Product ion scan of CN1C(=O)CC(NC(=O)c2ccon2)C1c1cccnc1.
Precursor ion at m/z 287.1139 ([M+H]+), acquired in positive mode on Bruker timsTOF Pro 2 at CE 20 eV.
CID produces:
(118.068 | 8); (161.068 | 5); (175.078 | 15); (175.086 | 70); (176.093 | 9); (228.069 | 8); (228.078 | 4); (230.084 | 5); (231.096 | 8); (256.071 | 18); (287.116 | 100)
